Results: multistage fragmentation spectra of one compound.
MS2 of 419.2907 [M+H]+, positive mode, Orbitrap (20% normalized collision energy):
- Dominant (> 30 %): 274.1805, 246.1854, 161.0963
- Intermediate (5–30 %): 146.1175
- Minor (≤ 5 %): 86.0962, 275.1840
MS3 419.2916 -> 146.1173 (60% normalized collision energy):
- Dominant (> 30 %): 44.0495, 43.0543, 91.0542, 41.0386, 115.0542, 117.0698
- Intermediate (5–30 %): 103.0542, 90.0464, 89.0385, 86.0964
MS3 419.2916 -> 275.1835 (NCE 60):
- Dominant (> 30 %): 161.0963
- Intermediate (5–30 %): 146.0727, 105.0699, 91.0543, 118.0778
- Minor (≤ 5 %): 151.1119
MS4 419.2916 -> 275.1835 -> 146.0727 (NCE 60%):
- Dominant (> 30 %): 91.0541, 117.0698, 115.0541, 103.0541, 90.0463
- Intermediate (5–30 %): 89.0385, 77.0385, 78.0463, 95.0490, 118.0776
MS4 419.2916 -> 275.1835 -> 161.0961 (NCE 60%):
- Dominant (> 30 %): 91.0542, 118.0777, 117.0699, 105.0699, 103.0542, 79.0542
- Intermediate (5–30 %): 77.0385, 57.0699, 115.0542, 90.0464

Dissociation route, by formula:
C24H39N2O4+ -(C17H23NO2)-> C7H16NO2+
formula	C24H38N2O4
smiles	COC(=O)C(CC(C)C)NC(=O)C(CC(C)C)NC(=O)c1ccc(C(C)(C)C)cc1
name	methyl N-((4-tert-butylphenyl)carbonyl)leucylleucinate
